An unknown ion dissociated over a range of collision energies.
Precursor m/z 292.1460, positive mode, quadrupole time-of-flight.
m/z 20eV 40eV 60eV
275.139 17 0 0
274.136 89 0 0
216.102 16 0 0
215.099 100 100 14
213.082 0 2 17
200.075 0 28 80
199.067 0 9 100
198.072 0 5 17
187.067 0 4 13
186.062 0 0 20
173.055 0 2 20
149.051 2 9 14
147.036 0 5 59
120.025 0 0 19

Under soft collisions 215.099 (C13H12FN2+) leads; under hard collisions 199.067 (C12H8FN2+) leads.
{"adduct": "[M+H]+", "fragments": "274.136 C15H17FN3O+, 215.099 C13H12FN2+, 213.082 C13H10FN2+, 200.075 C12H9FN2+, 199.067 C12H8FN2+, 198.072 C13H9FN+, 187.067 C11H8FN2+, 149.051 C8H6FN2+", "formula": "C15H18FN3O2", "smiles": "CNC(=O)CC1(O)CCCN(c2ccc(F)cc2C#N)C1"}
